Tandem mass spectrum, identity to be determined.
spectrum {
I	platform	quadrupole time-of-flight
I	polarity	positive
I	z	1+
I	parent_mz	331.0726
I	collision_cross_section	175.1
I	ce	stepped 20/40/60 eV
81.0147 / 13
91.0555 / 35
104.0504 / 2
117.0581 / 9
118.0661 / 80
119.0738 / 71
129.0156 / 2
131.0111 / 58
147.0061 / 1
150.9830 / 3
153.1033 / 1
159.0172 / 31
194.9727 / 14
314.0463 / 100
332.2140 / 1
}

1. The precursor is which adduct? [M+H]+
2. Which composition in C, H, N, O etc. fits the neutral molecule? C14H13F3N2O2S
3. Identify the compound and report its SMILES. NC(CNS(=O)(=O)c1cc(F)c(F)c(F)c1)c1ccccc1
